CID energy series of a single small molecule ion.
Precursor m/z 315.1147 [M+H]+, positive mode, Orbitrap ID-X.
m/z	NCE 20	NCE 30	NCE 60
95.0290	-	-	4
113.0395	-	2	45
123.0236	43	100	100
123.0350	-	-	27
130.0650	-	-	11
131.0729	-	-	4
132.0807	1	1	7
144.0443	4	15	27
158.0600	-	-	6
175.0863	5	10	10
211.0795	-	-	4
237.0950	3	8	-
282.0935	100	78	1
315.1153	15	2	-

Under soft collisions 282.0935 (C17H13FNO2+) leads; under hard collisions 123.0236 (C7H4FO+) leads.
- Annotated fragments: 282.0935 C17H13FNO2+, 175.0863 C10H11N2O+, 130.0650 C9H8N+, 123.0236 C7H4FO+
- What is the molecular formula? C17H15FN2O3
- 2D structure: Cn1cc(C=CC(=O)c2cccc(F)c2)cc1C=CC(=O)NO
